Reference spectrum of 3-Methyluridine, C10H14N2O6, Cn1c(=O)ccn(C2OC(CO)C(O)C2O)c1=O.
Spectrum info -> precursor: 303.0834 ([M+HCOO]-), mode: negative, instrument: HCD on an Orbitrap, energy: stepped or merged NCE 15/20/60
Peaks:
mz,intensity
44.9977,26
125.0351,100
257.0771,11
303.0822,3
